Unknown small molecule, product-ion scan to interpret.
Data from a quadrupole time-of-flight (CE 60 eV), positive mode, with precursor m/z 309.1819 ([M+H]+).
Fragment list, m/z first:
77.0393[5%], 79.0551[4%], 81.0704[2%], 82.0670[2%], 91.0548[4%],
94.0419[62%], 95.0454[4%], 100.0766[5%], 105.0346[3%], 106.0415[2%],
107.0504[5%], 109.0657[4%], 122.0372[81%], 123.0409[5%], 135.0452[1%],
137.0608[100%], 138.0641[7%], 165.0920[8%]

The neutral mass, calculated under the [M+H]+ assumption, is 309.1819 - 1.0073 = 308.1746 Da.
10 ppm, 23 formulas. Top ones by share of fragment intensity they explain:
C16H24N2O4 +3.3 ppm, 95%
C9H21FN8O3 +8.3 ppm, 55%
C11H22F2N6O2 -8.5 ppm, 53%
C21H24O2 -9.8 ppm, 92%
The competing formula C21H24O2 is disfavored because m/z 100.0766, explained by C16H24N2O4 as C5H10NO+, is not a subformula ion of it.
Best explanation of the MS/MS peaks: C16H24N2O4 (+3.3 ppm, RDBE 6).
Major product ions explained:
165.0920 C10H13O2+, loss of C6H12N2O2
137.0608 C8H9O2+, loss of C8H16N2O2
122.0372 C7H6O2+, loss of C9H19N2O2
107.0504 C7H7O+, loss of C9H18N2O3; hydroxybenzyl
100.0766 C5H10NO+, loss of C11H15NO3
94.0419 C6H6O+, loss of C10H19N2O3
77.0393 C6H5+, loss of C10H20N2O4; phenyl
Give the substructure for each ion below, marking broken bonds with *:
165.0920 *Cc1ccc(OC)c(OCC)c1
122.0372 *Oc1cc(*)ccc1OC
107.0504 *c1ccc(OC)c(*)c1
100.0766 *C1NCCOC1C
Everything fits (2R,3S)-N-[(3-ethoxy-4-methoxyphenyl)methyl]-2-methylmorpholine-3-carboxamide, C16H24N2O4, SMILES CCOc1cc(CNC(=O)C2NCCOC2C)ccc1OC.
